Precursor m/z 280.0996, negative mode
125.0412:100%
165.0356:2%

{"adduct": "[M-H]-", "candidate_formulas": "C14H16FNO4 (+1.9 ppm), C15H12FN5 (-2.8 ppm), C9H17ClFN5O2 (+5.0 ppm), C5H15F4N7S (+8.2 ppm); 25 CHNOPSFCl formulas within 10 ppm", "formula": "C14H16FNO4", "precursor_ion": "C14H15FNO4-", "groups": "carboxylic acid; amide; benzene ring; aryl fluoride", "smiles": "Cc1ccc(F)c(OCC(=O)N(CC(=O)O)C2CC2)c1", "instrument": "Bruker timsTOF Pro 2", "collision_energy": "20 eV", "ccs": "163.7"}
